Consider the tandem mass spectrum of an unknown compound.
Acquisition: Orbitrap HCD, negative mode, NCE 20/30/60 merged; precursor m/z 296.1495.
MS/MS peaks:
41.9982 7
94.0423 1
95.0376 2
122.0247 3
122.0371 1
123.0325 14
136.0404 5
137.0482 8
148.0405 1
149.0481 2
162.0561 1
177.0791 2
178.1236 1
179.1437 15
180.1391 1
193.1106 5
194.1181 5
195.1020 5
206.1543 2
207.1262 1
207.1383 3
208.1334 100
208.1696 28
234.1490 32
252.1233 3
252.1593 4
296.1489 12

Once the [M-H]- adduct is accounted for, M = 296.1495 + 1.0073 = 297.1568 Da.
5 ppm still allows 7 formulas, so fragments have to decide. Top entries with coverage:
C10H24ClN5O3 0.0 ppm, 79%
C9H24N5O4P +0.6 ppm, 96%
C13H25F2NO2S -2.1 ppm, 26%
C8H20FN7O4 +2.3 ppm, 73%
C15H23NO5 -2.8 ppm, 100%
Looks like C15H23NO5 is the answer: fragments fit, -2.8 ppm, RDBE 5.
Peak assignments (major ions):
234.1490 C14H20NO2-, loss of CH2O3
208.1696 C13H22NO-, loss of C2O4
208.1334 C12H18NO2-, loss of C3H4O3
195.1020 C11H15O3-, loss of C4H7NO2
194.1181 C11H16NO2-, loss of C4H6O3
137.0482 C7H7NO2-, loss of C8H15O3
136.0404 C7H6NO2-, loss of C8H16O3
123.0325 C6H5NO2-, loss of C9H17O3
41.9982 CNO-, loss of C14H22O4; cyanate
Molecule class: Carboxylic acids and derivatives / Amino acids, peptides, and analogues
Structure: CCCCCCC1=C(C)C(=O)N(C(C(=O)O)C(C)O)C1=O (C15H23NO5).
